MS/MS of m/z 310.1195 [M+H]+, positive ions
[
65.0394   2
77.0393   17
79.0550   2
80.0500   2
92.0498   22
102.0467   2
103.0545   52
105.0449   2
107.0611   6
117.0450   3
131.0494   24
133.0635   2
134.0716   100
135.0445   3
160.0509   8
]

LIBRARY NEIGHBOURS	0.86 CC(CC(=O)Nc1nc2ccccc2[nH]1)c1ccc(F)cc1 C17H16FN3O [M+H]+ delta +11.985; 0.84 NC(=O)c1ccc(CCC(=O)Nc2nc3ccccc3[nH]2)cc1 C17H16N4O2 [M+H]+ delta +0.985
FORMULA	C17H15N3O3
PRECURSOR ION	C17H16N3O3+
FRAGMENTS	134.0716 C7H8N3+; 131.0494 C9H7O+; 103.0545 C8H7+
GROUPS	carboxylic acid; amide; benzene ring; imidazole
SMILES	O=C(CCc1ccccc1C(=O)O)Nc1nc2ccccc2[nH]1
NAME	2-{2-[(1H-1,3-benzodiazol-2-yl)carbamoyl]ethyl}benzoic acid
INSTRUMENT	Bruker timsTOF Pro 2
COLLISION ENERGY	60 eV
CCS	171.1
